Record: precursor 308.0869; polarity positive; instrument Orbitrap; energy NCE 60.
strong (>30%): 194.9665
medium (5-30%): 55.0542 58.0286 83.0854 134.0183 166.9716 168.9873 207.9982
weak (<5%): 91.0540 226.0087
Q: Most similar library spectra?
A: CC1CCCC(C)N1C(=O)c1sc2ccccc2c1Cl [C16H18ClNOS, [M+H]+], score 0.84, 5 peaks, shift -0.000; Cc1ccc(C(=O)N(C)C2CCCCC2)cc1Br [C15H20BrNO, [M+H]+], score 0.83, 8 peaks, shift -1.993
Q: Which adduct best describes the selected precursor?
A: [M+H]+
Q: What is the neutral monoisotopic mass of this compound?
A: 307.0798
Q: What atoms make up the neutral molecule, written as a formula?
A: C16H18ClNOS
Q: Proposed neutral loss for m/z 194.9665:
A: C7H15N
Q: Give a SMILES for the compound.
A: CN(C(=O)c1sc2ccccc2c1Cl)C1CCCCC1
